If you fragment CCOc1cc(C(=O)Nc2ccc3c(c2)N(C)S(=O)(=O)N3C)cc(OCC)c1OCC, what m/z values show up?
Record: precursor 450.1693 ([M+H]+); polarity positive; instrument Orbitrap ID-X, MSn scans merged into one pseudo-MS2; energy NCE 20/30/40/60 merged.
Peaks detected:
30-100%: m/z 79.0177 81.0334 109.0283 153.0181 181.0496 183.1015 [C10H15O3+] 209.0808 [C11H13O4+] 237.1121 [C13H17O4+] 450.1683 [C21H28N3O6S+]
5-30%: m/z 125.0232 127.0389 137.0596 143.0338 153.0293 155.0701 211.1329 [C12H19O3+]
